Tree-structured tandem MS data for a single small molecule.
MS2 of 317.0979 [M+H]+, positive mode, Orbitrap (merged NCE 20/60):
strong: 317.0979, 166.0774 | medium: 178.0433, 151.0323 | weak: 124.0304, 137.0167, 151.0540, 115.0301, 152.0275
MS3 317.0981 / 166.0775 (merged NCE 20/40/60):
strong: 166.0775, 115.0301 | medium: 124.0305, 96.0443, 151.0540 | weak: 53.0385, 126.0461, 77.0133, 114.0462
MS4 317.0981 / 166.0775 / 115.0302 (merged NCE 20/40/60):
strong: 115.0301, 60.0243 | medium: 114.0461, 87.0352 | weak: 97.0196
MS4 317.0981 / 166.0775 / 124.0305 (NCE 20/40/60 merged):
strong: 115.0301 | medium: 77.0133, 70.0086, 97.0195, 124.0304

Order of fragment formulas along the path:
C14H14FN6S+, minus C6H5N3S gives C8H9FN3+, minus C3H6 gives C5H3FN3+
1. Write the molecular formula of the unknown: C14H13FN6S
2. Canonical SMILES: Fc1cnc(N2CCN(c3nc4cnccc4s3)CC2)nc1
